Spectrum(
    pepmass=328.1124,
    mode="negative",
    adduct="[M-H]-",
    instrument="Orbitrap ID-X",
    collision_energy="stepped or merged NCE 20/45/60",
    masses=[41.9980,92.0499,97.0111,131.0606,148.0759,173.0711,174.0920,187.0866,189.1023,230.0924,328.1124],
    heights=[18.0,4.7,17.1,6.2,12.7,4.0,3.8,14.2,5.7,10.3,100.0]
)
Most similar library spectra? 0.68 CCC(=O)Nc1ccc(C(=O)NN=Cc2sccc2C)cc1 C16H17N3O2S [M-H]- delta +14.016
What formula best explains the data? C17H19N3O2S
Fragment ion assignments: 230.0924 C12H12N3O2-; 187.0866 C11H11N2O-; 148.0759 C9H10NO-; 97.0111 C5H5S-; 41.9980 CNO-
Inferred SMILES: CCC(=O)Nc1ccc(C(C)=NNC(=O)c2ccc(C)s2)cc1
